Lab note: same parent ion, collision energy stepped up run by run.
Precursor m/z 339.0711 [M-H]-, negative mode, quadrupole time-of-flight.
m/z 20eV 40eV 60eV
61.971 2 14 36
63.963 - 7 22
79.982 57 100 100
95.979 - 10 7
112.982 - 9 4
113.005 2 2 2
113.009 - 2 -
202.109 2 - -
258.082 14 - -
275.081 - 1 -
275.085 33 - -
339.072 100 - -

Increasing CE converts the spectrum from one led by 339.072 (C12H15N6O2S2-) to one led by 79.982 (H2NO2S-).
Q: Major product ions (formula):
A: 258.082 C12H12N5S-, 79.982 H2NO2S-, 63.963 O2S-, 61.971 NOS-
Q: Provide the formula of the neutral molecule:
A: C12H16N6O2S2
Q: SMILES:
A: O=S(N)(=O)c1cnc(NC2CCN(c3ncccn3)CC2)s1
